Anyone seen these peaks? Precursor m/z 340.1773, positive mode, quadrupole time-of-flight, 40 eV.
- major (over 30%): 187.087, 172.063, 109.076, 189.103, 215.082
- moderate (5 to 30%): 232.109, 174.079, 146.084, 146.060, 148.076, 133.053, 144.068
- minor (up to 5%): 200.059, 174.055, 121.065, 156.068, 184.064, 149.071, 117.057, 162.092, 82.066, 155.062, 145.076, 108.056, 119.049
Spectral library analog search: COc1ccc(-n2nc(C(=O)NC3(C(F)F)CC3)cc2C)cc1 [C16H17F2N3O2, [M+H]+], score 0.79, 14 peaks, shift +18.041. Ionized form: [M+H]+. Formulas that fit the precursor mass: C13H24F3N5S (-1.3 ppm), C18H21N5O2 (+1.5 ppm), C15H25ClF3N3 (+3.3 ppm), C14H29NO6S (-4.5 ppm), C12H26ClN5O4 (+7.9 ppm); 34 CHNOPSFCl formulas within 10 ppm. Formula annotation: C18H21N5O2. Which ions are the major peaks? 232.109 C12H14N3O2+; 215.082 C12H11N2O2+; 189.103 C11H13N2O+; 187.087 C11H11N2O+; 109.076 C6H9N2+. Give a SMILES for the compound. COc1ccc(-n2nc(C(=O)NC(C)c3cnn(C)c3)cc2C)cc1.
